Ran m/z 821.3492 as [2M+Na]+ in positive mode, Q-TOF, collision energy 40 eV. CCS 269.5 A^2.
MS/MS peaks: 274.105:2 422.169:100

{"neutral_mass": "399.1794", "formula": "C21H25N3O5", "rdbe": "11", "smiles": "O=C(O)C1CC2CCCCC2N1C(=O)CCc1nc(-c2ccc(OC)cc2)no1"}
